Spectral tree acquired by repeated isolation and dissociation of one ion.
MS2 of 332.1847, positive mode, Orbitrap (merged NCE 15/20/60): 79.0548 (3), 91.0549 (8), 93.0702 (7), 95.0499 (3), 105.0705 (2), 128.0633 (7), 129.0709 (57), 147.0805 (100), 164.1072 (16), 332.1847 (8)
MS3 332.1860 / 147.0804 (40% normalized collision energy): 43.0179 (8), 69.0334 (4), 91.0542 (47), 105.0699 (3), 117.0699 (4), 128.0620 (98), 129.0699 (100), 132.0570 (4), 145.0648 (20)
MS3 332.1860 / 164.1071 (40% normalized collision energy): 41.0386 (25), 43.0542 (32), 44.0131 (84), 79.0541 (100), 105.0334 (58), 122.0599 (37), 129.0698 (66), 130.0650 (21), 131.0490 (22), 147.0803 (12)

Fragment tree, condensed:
C19H26NO4+, minus C9H15NO3 gives C10H11O+
C19H26NO4+, minus C9H12O3 gives C10H14NO+
Q: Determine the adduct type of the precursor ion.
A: [M+H]+
Q: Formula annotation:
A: C19H25NO4
Q: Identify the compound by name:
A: 8-[2-(propan-2-yl)benzamido]-5-oxaspiro[3.5]nonane-2-carboxylic acid
Q: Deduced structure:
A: CC(C)c1ccccc1C(=O)NC1CCOC2(C1)CC(C(=O)O)C2
